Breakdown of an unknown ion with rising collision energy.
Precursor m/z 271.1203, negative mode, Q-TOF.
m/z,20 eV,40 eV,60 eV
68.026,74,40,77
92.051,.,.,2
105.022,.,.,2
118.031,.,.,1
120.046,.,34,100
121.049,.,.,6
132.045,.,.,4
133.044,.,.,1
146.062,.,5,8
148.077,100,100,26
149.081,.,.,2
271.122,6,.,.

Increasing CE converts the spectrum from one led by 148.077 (C9H10NO-) to one led by 120.046 (C7H6NO-).
The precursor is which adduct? [M-H]-. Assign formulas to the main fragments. 148.077 C9H10NO-, 120.046 C7H6NO-, 68.026 C2H2N3-. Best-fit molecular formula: C14H16N4O2. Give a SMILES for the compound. c1ccc(O)c2c1CCCN2C(=O)C(C)n1cncn1.
